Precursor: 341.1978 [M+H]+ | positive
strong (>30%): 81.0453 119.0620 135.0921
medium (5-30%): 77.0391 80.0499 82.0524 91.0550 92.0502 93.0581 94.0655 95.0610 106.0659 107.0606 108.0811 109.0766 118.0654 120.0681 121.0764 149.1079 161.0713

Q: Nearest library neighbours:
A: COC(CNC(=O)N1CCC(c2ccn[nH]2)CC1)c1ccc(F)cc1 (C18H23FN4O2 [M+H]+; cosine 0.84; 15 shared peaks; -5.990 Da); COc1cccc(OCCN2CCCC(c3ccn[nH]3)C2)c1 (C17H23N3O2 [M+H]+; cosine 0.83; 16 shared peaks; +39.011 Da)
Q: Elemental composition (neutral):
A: C19H24N4O2
Q: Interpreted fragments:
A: 135.0921 C8H11N2+, 119.0620 C7H7N2+, 81.0453 C4H5N2+
Q: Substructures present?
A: aniline nitrogen; benzene ring; pyrazole
Q: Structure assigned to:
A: N-{[(2R,3S)-2-(1-ethyl-1H-pyrazol-5-yl)oxan-3-yl]methyl}-2-methyl-1,3-benzoxazol-6-amine
Q: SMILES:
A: c12cc(NCC3CCCOC3c3ccnn3CC)ccc1nc(C)o2
Q: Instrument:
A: Bruker timsTOF Pro 2
Q: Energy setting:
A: 60 eV
Q: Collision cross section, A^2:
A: 185.4
